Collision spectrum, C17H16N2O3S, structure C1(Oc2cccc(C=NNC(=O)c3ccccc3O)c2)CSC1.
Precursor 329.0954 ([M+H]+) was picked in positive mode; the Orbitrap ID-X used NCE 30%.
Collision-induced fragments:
44.979:5[CHS+] 73.010:100[C3H5S+] 120.044:3[C7H6NO+] 121.028:26[C7H5O2+] 146.060:4[C9H8NO+] 175.086:3[C10H11N2O+] 177.037:3[C10H9OS+] 192.047:12[C10H10NOS+] 209.074:27[C10H13N2OS+] 329.094:6[C17H17N2O3S+]
